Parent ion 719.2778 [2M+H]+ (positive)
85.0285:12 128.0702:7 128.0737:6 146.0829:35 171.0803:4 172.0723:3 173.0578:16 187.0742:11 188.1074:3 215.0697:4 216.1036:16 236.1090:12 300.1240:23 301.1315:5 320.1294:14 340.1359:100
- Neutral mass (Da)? 359.1344
- Which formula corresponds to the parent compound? C17H20F3NO4
- Annotated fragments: 340.1359 C17H20F2NO4+, 320.1294 C17H19FNO4+, 188.1074 C12H14NO+, 173.0578 C9H8F3+, 171.0803 C12H11O+, 146.0829 C6H12NO3+, 128.0702 C6H10NO2+, 85.0285 C4H5O2+
- DBE: 7
- Groups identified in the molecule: carboxylic acid, amide, benzene ring, morpholine, trifluoromethyl
- Which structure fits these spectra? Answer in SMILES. CC(CC(=O)N1CCOC(CC(=O)O)C1)c1ccccc1C(F)(F)F
- Which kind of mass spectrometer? Bruker timsTOF Pro 2
- CE: 60 eV
- Collision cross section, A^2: 245.5
